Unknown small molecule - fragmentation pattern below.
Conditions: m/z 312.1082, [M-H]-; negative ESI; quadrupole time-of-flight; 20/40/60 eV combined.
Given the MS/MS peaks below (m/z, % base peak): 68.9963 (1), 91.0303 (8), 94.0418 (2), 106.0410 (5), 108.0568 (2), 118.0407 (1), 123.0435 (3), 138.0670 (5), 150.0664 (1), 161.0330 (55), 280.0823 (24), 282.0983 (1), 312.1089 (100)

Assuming [M-H]-, what neutral mass results? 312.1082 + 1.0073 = 313.1155 Da.
For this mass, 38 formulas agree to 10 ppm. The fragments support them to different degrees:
C13H14F3N5O +1.4 ppm, 100%
C10H15N7O5 +6.4 ppm, 100%
C15H15N5O3 -6.4 ppm, 100%
Explained-intensity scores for C13H14F3N5O and C10H15N7O5 are indistinguishable; the molecular formula is C13H14F3N5O (+1.4 ppm, RDBE 8).
Product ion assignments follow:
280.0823 C12H9F3N5-, loss of methanol (CH4O)
161.0330 C6H4F3N2-, loss of C7H9N3O
138.0670 C6H8N3O-, loss of C7H5F3N2
106.0410 C5H4N3-, loss of C8H9F3N2O
91.0303 C5H3N2-, loss of C8H10F3N3O
Identified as COC1CC(c2ncn[nH]2)N(c2cccc(C(F)(F)F)n2)C1 (molecular formula C13H14F3N5O).
